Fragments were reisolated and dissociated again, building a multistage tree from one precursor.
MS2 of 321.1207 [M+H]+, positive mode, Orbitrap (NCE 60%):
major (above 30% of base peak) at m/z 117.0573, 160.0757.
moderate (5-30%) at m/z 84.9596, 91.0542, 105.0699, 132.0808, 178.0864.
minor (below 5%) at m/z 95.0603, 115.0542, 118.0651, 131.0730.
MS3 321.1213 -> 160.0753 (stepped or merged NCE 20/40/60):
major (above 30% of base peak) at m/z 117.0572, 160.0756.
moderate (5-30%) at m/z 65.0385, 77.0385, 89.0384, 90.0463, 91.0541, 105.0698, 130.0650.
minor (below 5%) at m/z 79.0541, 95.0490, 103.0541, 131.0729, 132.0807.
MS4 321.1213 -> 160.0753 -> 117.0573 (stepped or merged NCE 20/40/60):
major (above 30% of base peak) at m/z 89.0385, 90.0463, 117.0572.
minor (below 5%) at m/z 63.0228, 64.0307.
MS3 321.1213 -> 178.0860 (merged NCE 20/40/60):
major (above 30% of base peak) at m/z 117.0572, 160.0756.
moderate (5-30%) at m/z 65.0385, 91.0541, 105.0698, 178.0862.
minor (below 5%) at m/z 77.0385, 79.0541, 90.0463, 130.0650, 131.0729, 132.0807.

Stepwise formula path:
C17H16F3N2O+ -(C7H6F3N)-> C10H10NO+ -(C2H3O)-> C8H7N+
FORMULA: C17H15F3N2O
SMILES: N1(c2cccc(C(F)(F)F)c2)C(=O)c2ccccc2NC1(C)C
